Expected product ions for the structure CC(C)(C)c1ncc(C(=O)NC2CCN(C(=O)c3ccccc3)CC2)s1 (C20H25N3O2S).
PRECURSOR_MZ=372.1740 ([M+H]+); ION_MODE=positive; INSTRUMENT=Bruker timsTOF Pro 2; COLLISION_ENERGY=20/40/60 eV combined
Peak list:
dominant: m/z 105.0344 [C7H5O+]; 372.1745 [C20H26N3O2S+]
intermediate: m/z 77.0397 [C6H5+]; 83.9911 [C3H2NS+]; 140.0537 [C7H10NS+]; 168.0487 [C8H10NOS+]; 188.1080 [C12H14NO+]
minor: m/z 84.0819 [C5H10N+]; 86.0068 [C3H4NS+]; 127.0460 [C6H9NS+]; 142.0693 [C7H12NS+]; 187.1242 [C12H15N2+]; 250.1380 [C13H20N3S+]
CCS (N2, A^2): 193.3
